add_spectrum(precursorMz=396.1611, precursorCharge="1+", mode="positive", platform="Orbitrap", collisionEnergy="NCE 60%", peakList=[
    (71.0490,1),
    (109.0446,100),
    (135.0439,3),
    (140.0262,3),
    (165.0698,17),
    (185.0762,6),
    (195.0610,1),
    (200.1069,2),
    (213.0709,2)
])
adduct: [M+H]+
formula: C23H22FNO4
fragments: 185.0762 C13H10F+; 165.0698 C13H9+; 109.0446 C7H6F+
smiles: COc1cccc(CNCc2ccc(C(=O)O)cc2)c1OCc1ccccc1F
